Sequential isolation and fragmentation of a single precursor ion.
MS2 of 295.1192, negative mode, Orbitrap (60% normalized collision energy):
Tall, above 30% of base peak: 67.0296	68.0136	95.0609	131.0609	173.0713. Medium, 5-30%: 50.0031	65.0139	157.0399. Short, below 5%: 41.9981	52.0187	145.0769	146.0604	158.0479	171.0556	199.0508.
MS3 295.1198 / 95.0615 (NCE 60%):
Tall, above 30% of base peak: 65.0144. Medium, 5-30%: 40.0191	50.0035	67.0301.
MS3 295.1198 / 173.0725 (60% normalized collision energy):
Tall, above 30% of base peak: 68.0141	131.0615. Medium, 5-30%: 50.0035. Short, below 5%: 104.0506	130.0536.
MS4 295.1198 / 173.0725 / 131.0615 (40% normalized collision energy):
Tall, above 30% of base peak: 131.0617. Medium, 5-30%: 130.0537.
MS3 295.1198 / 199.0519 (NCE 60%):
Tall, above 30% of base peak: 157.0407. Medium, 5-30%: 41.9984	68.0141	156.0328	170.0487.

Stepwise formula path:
C16H15N4O2-, minus C11H8N2O2 gives C5H7N2-
C16H15N4O2-, minus C6H6N2O gives C10H9N2O-, minus C2H2O gives C8H7N2-
C16H15N4O2-, minus C5H8N2 gives C11H7N2O2-
Anyone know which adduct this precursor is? [M-H]-. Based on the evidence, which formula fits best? C16H16N4O2. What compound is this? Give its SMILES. c1(NC(=O)c2cnn(CC)c2)cc(-c2ncco2)ccc1C. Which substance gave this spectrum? 1-ethyl-N-[2-methyl-5-(1,3-oxazol-2-yl)phenyl]-1H-pyrazole-4-carboxamide.
